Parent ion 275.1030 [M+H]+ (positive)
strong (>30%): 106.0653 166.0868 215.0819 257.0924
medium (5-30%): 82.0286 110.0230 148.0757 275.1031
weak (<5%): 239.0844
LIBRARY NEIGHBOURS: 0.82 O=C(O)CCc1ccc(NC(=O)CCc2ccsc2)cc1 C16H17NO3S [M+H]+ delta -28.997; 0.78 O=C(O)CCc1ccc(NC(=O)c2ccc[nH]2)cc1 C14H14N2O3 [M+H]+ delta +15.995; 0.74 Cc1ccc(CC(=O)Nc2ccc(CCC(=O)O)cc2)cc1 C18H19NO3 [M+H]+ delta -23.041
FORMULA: C14H14N2O4
FRAGMENTS: 257.0924 C14H13N2O3+; 215.0819 C12H11N2O2+; 166.0868 C9H12NO2+
RDBE: 9
GROUPS: carboxylic acid; amide; benzene ring
SMILES: O=C(O)CCc1ccc(NC(=O)Cc2ccon2)cc1
NAME: 3-{4-[2-(1,2-oxazol-3-yl)acetamido]phenyl}propanoic acid
INSTRUMENT: Bruker timsTOF Pro 2
COLLISION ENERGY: 20 eV
CCS: 164.2
